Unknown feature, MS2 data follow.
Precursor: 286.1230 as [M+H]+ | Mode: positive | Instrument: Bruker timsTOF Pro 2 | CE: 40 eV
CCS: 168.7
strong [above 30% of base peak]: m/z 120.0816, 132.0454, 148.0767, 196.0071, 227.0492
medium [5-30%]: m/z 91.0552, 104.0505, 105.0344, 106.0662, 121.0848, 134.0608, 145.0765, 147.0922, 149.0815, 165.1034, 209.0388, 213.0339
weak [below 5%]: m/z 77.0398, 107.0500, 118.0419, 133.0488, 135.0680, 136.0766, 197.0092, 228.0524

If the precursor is [M+H]+, then M = 286.1230 - 1.0073 = 285.1157 Da.
At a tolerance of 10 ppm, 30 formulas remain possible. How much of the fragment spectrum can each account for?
C9H20FN3O4S -0.5 ppm, 95%
C12H19N3O3S +3.5 ppm, 98%
C10H21FNO5P +5.6 ppm, 89%
C12H19N3O3S explains the most fragment signal, so it is taken as the formula (+3.5 ppm, 5 rings plus double bonds).
Here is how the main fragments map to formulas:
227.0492 C9H11N2O3S+, loss of C3H9N
196.0071 C8H6NO3S+, loss of C4H14N2
148.0767 C9H10NO+, loss of C3H10N2O2S
132.0454 C8H6NO+, loss of C4H14N2O2S
120.0816 C8H10N+, loss of C4H10N2O3S
Portions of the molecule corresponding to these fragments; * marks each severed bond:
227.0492 *N(C)C(=O)c1ccc(CNS(*)(=O)=O)cc1
196.0071 *C(=O)c1ccc(CNS(*)(=O)=O)cc1
148.0767 *Cc1ccc(C(=O)N(*)C)cc1
Output: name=N-methyl-N-(propan-2-yl)-4-[(sulfamoylamino)methyl]benzamide; formula=C12H19N3O3S; smiles=CC(C)N(C)C(=O)c1ccc(CNS(N)(=O)=O)cc1
